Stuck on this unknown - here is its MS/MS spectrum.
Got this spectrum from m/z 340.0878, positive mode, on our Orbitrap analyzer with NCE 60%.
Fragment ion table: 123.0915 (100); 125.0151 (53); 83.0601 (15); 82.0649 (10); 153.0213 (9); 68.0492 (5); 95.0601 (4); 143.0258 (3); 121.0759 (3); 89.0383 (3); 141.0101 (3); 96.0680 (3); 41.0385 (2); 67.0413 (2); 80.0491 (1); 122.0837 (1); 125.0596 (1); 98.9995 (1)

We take [M+H]+, so the intact neutral weighs 340.0878 - 1.0073 = 339.0805 Da.
5 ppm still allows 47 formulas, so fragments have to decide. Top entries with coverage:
C14H18N3O3PS -0.4 ppm, 100%
C15H18ClN3O2S -0.9 ppm, 100%
C10H19Cl2N7S +1.6 ppm, 100%
C8H18ClN9S2 -2.9 ppm, 100%
The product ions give C15H18ClN3O2S and C10H19Cl2N7S the same support; formula: C15H18ClN3O2S (-0.9 ppm, RDBE 8).
Fragment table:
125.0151 C7H6Cl+, loss of C8H13N3O2S; chlorobenzyl
123.0915 C7H11N2+, loss of C8H8ClNO2S
95.0601 C5H7N2+, loss of C10H12ClNO2S
83.0601 C4H7N2+, loss of C11H12ClNO2S
68.0492 C4H6N+, loss of C11H13ClN2O2S
Assigned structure Cc1c(Cl)cccc1S(=O)(=O)N1CC(Cn2ccnc2C)C1; molecular formula C15H18ClN3O2S.
